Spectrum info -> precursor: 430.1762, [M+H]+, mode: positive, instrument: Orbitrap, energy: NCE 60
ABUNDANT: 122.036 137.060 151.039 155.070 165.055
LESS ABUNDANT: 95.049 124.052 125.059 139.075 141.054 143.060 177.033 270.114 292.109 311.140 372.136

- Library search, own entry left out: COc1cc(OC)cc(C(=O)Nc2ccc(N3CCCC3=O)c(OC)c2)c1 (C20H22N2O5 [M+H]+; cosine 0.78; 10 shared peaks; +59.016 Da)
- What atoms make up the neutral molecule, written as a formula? C25H23N3O4
- The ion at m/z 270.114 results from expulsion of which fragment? C9H8N2O
- Translate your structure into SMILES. COc1cc(OC)cc(C(=O)Nc2ccc(-n3c(C)nc4ccccc4c3=O)cc2C)c1
